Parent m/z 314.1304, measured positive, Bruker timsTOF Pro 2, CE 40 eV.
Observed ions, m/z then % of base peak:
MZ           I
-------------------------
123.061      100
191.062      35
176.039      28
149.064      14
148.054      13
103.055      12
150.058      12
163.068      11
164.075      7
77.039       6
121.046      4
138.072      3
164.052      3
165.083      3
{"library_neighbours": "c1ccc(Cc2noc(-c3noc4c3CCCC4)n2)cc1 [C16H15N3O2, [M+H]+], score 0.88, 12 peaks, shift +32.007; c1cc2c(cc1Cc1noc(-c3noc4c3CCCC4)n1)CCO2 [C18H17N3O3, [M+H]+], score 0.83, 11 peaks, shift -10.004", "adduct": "[M+H]+", "formula": "C17H16FN3O2", "rdbe": "11", "smiles": "Cc1cc(F)ccc1Cc1noc(-c2noc3c2CCCC3)n1"}
